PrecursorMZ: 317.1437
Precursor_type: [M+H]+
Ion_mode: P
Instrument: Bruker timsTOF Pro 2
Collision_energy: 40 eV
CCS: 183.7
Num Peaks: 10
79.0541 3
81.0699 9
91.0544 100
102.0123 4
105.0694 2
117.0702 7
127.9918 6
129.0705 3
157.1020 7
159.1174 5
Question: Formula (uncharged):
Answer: C16H20N4OS
Question: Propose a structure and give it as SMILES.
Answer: CN(C(=O)Nc1nncs1)C1CCC(c2ccccc2)CC1
